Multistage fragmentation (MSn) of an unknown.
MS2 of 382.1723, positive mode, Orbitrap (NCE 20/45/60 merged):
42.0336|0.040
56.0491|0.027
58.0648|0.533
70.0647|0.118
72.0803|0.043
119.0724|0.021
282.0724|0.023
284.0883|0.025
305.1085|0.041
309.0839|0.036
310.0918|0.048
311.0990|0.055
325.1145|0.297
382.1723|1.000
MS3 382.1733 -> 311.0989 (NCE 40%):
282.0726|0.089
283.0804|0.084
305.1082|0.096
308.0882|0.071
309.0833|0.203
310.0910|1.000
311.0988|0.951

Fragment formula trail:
C22H22F2N3O+ -(C4H9N)-> C18H13F2N2O+
Adduct	[M+H]+
Formula	C22H21F2N3O
Smiles	CN1CCN(c2ccc(-c3ccncc3-c3cc(F)c(O)c(F)c3)cc2)CC1
